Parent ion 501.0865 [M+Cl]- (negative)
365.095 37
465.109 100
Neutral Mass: 466.1174
Formula: C22H21F3N2O4S
Fragments: 465.109 C22H20F3N2O4S-
Class: Benzenoids > Benzene and substituted derivatives > Anilides
Smiles: Cc1c(C(=O)Nc2ccc(S(C)(=O)=O)cc2)cn(CCO)c1-c1ccccc1C(F)(F)F
Name: Esaxerenone
Instrument: Orbitrap ID-X
Collision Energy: 30% (normalized)
